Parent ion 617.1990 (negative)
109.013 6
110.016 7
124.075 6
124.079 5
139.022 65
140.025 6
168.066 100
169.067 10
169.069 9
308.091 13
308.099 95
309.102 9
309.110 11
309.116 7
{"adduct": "[2M-H]-", "formula": "C15H19NO4S", "precursor_ion": "C30H37N2O8S2-", "fragments": "168.066 C8H10NO3-; 139.022 C7H7OS-; 124.075 C7H10NO-", "smiles": "O=C(NC1CCC(C(=O)O)CC1)c1cc2c(s1)CCOC2", "instrument": "Bruker timsTOF Pro 2", "collision_energy": "60 eV", "ccs": "246.9"}
